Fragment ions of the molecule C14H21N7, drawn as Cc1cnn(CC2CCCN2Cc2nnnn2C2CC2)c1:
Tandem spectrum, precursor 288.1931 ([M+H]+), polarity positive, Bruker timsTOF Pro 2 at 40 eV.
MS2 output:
- TALL, 30-100%: 96.0808
- MEDIUM, 5-30%: 84.0808, 178.1343
- SHORT, 0-5%: 94.0652
